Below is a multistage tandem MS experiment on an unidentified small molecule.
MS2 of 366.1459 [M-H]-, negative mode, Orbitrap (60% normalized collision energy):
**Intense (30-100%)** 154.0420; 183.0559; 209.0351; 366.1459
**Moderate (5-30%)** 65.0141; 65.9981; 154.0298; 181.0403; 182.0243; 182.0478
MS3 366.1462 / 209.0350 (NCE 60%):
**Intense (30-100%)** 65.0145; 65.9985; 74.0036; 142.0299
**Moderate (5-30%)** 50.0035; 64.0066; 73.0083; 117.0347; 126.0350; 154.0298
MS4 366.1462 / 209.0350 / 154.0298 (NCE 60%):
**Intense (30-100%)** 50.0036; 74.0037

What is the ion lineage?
C20H20N3O4-, minus C8H15NO2 gives C12H5N2O2-, minus C2HNO gives C10H4NO-
Elemental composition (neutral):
C20H21N3O4
Canonical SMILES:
O=C(c1cn[nH]c1-c1cc2ccccc2o1)N1CCOC2(CCCOC2)C1
